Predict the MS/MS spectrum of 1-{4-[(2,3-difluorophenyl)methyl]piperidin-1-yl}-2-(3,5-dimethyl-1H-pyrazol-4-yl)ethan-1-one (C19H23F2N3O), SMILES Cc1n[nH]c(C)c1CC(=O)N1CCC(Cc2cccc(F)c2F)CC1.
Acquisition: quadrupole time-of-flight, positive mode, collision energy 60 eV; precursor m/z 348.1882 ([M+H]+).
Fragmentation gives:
-----
68.0489 (0.11)
69.0563 (0.04)
82.0643 (0.03)
109.0761 (1.00)
127.0355 (0.15)
137.0709 (0.05)
153.0507 (0.03)
212.1237 (0.05)
-----
CCS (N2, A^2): 187.7
